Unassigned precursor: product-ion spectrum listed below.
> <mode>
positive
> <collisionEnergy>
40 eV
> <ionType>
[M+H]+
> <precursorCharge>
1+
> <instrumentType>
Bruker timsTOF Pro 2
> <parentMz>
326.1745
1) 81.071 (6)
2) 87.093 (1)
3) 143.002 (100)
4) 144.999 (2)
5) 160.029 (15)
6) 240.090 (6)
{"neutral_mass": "325.1669", "fragments": "240.090 C11H15ClN3O+; 160.029 C5H7ClN3O+; 143.002 C5H4ClN2O+; 81.071 C6H9+", "formula": "C15H24ClN5O", "rdbe": "6", "groups": "amide, secondary amine, tertiary amine, piperazine, pyrazole, aryl chloride", "smiles": "Cn1cc(Cl)c(C(=O)NC2CCC(N3CCNCC3)CC2)n1"}
